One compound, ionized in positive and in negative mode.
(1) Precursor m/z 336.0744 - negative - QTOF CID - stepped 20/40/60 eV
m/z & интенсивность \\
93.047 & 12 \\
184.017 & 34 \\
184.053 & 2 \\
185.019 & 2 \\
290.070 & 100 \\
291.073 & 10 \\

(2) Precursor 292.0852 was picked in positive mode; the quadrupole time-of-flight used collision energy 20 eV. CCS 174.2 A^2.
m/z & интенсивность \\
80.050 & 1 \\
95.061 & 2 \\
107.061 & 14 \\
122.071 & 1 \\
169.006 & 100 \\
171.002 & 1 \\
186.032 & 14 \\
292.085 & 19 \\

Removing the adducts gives 291.0762 from 336.0744 as [M+HCOO]-, 291.0779 from 292.0852 as [M+H]+.
{"formula": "C14H14ClN3O2", "fragments": "from the [M+HCOO]- precursor, 290.070 C14H13ClN3O2-, 184.017 C8H7ClNO2-, 93.047 C5H5N2-", "smiles": "COc1cc(Cl)ccc1C(=O)N1CCc2nc[nH]c2C1", "name": "5-(4-CHLORO-2-METHOXYBENZOYL)-4,5,6,7-TETRAHYDRO-1H-IMIDAZO[4,5-C]PYRIDINE"}
